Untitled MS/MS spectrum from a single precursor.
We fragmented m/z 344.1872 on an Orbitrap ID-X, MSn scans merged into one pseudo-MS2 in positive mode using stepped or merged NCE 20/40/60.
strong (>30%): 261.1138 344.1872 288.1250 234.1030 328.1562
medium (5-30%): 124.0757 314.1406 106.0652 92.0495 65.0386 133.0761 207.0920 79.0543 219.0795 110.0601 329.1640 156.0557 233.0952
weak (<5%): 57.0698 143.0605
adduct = [M+H]+
neutral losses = CH3 (a methyl radical) to 329.1640, C4H8 (butene) to 288.1250
formula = C21H21N5
rdbe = 14
groups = benzene ring, pyridine, imidazole
smiles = Cc1cccc(-c2[nH]c(C(C)(C)C)nc2-c2ccc3nccnc3c2)n1
